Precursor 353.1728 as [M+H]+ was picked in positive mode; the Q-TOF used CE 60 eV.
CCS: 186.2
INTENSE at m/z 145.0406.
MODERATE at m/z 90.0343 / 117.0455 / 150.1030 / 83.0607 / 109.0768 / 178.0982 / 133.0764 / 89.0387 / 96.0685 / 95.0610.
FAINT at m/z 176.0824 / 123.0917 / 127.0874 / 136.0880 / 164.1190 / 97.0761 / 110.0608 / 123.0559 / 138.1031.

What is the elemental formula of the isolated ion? C18H21N6O2+
Note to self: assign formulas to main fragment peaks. 178.0982 C9H12N3O+; 150.1030 C8H12N3+; 145.0406 C8H5N2O+; 133.0764 C8H9N2+; 117.0455 C7H5N2+; 109.0768 C6H9N2+; 90.0343 C6H4N+; 83.0607 C4H7N2+
Anyone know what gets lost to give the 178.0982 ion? C9H9N3O
Give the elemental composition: C18H20N6O2
RDBE: 12
Assigned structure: CN1C(=O)CCC(NC(=O)c2n[nH]c3ccccc23)C1c1nccn1C
Which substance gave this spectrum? N-[(2R,3R)-1-methyl-2-(1-methyl-1H-imidazol-2-yl)-6-oxopiperidin-3-yl]-1H-indazole-3-carboxamide
